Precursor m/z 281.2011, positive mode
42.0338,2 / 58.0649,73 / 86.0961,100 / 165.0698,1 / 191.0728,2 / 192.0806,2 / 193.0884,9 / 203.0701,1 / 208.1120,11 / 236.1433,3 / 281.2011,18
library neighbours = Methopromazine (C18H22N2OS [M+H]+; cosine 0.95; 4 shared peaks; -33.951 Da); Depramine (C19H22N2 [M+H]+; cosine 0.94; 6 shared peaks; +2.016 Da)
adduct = [M+H]+
candidate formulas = C19H24N2 (-0.4 ppm), C9H22F2N8 (+1.0 ppm), C11H28N4O2S (+1.9 ppm), C16H25FN2O (-4.5 ppm)
formula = C19H24N2
diagnostic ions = 58.0649 = dimethyliminium
name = imipramine
smiles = CN(C)CCCN1c2ccccc2CCc2ccccc21
instrument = Orbitrap ID-X, MSn scans merged into one pseudo-MS2
collision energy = stepped or merged NCE 20/30/40/60
